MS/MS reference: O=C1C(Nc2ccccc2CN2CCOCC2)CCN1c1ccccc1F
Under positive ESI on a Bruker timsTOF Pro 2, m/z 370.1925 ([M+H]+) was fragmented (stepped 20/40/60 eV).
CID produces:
91.055 4
115.055 3
117.060 11
124.057 6 C7H7FN+
132.082 27
138.072 4 C8H9FN+
144.082 19
176.052 4 C10H7FNO+
255.130 3 C16H16FN2+
283.126 100 C17H16FN2O+
370.194 9 C21H25FN3O2+
